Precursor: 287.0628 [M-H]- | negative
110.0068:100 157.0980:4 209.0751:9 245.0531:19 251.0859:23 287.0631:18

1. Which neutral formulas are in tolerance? C12H17ClN2O2S (+0.5 ppm), C9H12N4O7 (-1.8 ppm), C7H12ClF3N6O (-4.3 ppm), C8H15F2N2O5P (+4.9 ppm); 51 CHNOPSFCl formulas within 10 ppm
2. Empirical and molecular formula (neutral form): C12H17ClN2O2S
3. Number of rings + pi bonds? 5
4. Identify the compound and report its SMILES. CC(=O)NC(C(=O)NCc1ccc(Cl)s1)C(C)C
5. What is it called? N-[(5-chlorothiophen-2-yl)methyl]-2-acetamido-3-methylbutanamide
6. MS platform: Bruker timsTOF Pro 2
7. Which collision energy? 20 eV
8. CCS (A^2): 167.0
